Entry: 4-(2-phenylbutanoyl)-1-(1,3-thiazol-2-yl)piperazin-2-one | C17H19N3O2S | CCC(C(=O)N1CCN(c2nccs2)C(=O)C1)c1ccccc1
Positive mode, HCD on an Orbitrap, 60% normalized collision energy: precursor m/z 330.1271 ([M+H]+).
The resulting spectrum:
30-100%: 91.0538. 5-30%: 56.0491, 101.0164, 119.0852, 127.0321, 156.0587. 0-5%: 85.0518, 190.1226.
